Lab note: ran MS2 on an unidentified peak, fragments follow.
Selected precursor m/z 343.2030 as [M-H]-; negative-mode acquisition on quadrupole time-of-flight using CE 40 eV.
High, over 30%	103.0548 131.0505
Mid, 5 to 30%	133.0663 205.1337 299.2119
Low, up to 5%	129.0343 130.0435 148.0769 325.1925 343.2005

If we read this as [M-H]-, the neutral should be 343.2030 + 1.0073 = 344.2103 Da.
27 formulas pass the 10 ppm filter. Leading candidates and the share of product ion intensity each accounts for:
C20H28N2O3 +0.8 ppm, 99%
C17H29FN2O4 -2.5 ppm, 99%
C14H29N6O2P +3.8 ppm, 99%
C13H25FN8O2 +5.3 ppm, 99%
C16H24N8O +8.6 ppm, 89%
Result: C20H28N2O3 (+0.8 ppm, RDBE 8). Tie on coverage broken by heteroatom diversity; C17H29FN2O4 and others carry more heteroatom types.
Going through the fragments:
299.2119 C19H27N2O-, loss of carbon dioxide (CO2)
205.1337 C12H17N2O-, loss of C8H10O2
133.0663 C9H9O-, loss of C11H18N2O2
131.0505 C9H7O-, loss of C11H20N2O2
103.0548 C8H7-, loss of C12H20N2O3
Fragmentation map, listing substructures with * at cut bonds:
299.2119 *c1ccccc1CCC(=O)N1CCN(C)CC12CCCCC2
205.1337 *CCC(=O)N1CCN(*)CC12CCCCC2
103.0548 *CCc1ccccc1*
Output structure O=C(O)c1ccccc1CCC(=O)N1CCN(C)CC12CCCCC2, formula C20H28N2O3.
